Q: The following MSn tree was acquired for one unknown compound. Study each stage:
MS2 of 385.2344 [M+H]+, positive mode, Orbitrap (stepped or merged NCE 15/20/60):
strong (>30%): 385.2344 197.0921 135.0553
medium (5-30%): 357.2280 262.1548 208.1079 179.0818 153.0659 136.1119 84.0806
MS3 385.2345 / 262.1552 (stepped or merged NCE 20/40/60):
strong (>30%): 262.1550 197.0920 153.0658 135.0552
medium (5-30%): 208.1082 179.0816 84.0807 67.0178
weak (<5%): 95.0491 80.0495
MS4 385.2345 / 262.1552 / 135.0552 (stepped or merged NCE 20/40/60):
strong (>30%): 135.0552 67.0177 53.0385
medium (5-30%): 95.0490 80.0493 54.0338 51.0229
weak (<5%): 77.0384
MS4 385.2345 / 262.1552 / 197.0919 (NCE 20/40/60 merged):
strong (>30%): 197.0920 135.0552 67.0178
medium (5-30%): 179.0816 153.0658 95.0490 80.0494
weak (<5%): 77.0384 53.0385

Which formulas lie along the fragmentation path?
C20H29N6O2+, minus C6H9N3 gives C14H20N3O2+, minus C7H13NO gives C7H7N2O+
FORMULA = C20H28N6O2
SMILES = CC1Cc2c(C(=O)N3CCC(n4nnc5c4CCCC5)CC3)n[nH]c2C(C)O1
